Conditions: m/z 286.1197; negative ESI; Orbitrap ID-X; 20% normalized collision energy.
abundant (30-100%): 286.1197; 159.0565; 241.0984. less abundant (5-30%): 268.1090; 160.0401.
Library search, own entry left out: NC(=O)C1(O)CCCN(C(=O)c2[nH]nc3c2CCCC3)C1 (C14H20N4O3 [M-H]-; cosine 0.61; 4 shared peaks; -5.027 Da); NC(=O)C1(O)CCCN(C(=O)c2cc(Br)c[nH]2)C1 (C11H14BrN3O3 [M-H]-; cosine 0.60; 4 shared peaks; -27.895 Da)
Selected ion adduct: [M-H]-
Q: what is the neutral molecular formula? C15H17N3O3
What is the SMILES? C1CN(C(=O)c2cccc3cc[nH]c23)CCC1(O)C(N)=O
